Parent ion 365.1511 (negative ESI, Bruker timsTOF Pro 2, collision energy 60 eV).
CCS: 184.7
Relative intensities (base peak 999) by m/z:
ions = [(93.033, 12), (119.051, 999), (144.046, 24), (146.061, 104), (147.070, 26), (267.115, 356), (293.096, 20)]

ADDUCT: [M-H]-
NEUTRAL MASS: 366.1580
PRECURSOR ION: C21H21N2O4-
FRAGMENTS: 267.115 C16H15N2O2-, 146.061 C9H8NO-, 119.051 C8H7O-
FORMULA: C21H22N2O4
RDBE: 12
GROUPS: amide; phenol; benzene ring
SMILES: C1CCC(C(=O)Nc2cccc(C(=O)N3CCc4ccc(O)cc4C3)c2)O1
